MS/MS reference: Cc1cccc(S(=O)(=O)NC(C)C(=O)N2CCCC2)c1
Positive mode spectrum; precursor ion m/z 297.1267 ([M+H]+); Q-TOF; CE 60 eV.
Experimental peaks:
65.039 9
72.081 6
91.054 100
Ion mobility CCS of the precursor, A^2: 167.9
